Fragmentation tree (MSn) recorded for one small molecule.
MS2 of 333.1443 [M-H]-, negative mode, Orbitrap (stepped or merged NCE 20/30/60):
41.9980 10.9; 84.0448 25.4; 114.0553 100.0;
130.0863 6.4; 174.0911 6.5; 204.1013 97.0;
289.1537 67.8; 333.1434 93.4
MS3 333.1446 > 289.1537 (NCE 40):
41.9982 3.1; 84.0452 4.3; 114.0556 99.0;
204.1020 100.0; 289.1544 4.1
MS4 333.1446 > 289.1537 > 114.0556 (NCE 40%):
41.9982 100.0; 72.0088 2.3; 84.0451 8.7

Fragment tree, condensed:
C17H21N2O5- -(CO2)-> C16H21N2O3- -(C11H13NO)-> C5H8NO2-
formula: C17H22N2O5
smiles: CCC(NC(=O)c1ccc(CNC(=O)C2CCCO2)cc1)C(=O)O
